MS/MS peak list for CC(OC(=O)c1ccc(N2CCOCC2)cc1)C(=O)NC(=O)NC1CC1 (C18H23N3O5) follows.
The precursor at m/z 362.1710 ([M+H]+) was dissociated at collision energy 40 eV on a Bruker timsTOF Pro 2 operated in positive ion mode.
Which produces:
large: 190.0848
medium: 136.1222 170.0621 191.0930 192.0896
small: 106.0666 146.0701
